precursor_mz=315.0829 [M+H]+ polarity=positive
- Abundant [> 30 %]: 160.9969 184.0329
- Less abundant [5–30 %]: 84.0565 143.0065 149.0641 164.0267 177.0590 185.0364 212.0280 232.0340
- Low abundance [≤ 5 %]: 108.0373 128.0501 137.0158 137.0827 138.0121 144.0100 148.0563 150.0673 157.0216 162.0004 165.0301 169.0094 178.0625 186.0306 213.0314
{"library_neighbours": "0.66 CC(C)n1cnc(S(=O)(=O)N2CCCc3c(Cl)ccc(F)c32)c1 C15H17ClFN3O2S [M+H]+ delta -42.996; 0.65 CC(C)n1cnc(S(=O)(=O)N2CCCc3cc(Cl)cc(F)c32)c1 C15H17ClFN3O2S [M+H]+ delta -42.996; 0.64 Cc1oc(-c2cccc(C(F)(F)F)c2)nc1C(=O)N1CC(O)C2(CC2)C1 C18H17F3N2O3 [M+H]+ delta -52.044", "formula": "C13H13ClF2N4O", "groups": "amide; benzene ring; aryl chloride", "smiles": "Cc1nncn1CCNC(=O)C(F)(F)c1cccc(Cl)c1", "instrument": "Bruker timsTOF Pro 2", "collision_energy": "40 eV", "ccs": "165.2"}
